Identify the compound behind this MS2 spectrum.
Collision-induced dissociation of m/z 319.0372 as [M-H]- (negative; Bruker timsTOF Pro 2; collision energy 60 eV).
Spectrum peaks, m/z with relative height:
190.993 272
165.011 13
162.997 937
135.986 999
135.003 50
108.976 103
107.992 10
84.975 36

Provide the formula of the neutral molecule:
C12H11F3N2O3S
Top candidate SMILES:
C(=O)(COC)Nc1nc2ccc(OCC(F)(F)F)cc2s1
